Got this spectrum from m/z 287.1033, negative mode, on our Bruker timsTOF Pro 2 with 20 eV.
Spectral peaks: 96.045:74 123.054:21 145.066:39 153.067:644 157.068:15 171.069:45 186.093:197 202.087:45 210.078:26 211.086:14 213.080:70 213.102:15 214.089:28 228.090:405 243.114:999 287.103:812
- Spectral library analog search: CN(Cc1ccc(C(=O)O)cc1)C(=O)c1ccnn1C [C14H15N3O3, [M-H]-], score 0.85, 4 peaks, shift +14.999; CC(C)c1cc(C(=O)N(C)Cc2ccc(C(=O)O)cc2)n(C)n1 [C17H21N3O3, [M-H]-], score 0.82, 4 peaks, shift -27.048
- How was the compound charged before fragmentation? [M-H]-
- neutral_monoisotopic_mass: 288.1110
- Which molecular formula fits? C15H16N2O4
- Peak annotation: 243.114 C14H15N2O2-, 228.090 C13H12N2O2-, 213.080 C13H11NO2-, 153.067 C7H9N2O2-, 96.045 C5H6NO-
- In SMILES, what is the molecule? Cc1noc(C)c1C(=O)N(C)Cc1ccc(C(=O)O)cc1
